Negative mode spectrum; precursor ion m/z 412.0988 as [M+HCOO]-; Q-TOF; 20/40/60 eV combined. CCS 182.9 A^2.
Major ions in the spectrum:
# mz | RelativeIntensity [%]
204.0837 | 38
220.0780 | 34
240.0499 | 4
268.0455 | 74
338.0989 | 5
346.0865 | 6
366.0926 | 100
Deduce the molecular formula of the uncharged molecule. C16H18FN3O4S
Please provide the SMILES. O=C1CN(S(=O)(=O)c2ccc(C(=O)N3CCC=C(F)C3)cc2)CCN1
